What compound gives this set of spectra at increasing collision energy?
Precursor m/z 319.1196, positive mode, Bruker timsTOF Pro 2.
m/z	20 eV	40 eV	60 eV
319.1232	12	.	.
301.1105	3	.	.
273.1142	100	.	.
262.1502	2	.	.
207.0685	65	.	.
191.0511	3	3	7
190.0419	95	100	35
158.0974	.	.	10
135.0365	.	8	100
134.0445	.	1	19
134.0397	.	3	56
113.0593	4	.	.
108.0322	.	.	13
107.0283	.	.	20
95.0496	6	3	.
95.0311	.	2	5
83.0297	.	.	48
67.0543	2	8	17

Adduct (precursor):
[M+H]+
Base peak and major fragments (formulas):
273.1142 C14H14FN4O+; 207.0685 C9H8FN4O+; 190.0419 C9H5FN3O+; 67.0543 C5H7+
Top-ranked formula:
C15H15FN4O3
What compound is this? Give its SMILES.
c1cc(-n2ncc(C(=O)NC3CCC(C(=O)O)C3)n2)ccc1F
